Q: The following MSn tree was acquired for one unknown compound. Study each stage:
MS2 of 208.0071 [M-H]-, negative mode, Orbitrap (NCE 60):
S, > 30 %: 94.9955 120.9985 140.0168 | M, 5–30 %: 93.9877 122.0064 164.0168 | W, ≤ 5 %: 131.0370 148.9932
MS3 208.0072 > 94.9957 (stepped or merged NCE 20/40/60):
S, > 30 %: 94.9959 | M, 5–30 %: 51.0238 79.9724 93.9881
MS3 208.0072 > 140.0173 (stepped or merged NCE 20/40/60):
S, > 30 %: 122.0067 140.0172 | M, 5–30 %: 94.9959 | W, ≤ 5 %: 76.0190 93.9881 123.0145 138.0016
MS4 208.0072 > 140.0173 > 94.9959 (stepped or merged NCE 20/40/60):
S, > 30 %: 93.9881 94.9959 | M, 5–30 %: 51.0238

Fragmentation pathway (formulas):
C9H6NO3S- -(C3O2)-> C6H6NOS- -(CH3NO)-> C5H3S-
1. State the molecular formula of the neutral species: C9H7NO3S
2. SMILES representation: O=C1CSc2ccc(C(=O)O)cc2N1
